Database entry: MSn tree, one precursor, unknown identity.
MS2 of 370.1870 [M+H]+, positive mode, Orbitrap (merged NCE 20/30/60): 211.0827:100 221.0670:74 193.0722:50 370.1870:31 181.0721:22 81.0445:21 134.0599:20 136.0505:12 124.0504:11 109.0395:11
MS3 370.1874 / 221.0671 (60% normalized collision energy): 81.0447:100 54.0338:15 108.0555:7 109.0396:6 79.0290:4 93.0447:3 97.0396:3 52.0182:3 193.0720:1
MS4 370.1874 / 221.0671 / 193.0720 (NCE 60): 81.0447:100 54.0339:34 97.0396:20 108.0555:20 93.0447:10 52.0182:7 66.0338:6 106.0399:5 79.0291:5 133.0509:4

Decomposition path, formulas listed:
C19H24N5O3+, minus C10H15N gives C9H9N4O3+, minus CO gives C8H9N4O2+
Question: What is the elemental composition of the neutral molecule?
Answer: C19H23N5O3
Question: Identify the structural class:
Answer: Organoheterocyclic compounds > Imidazopyrimidines > Purines and purine derivatives
Question: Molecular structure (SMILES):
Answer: CCC(C)c1ccc(NC(=O)Cn2cnc3c2c(=O)n(C)c(=O)n3C)cc1
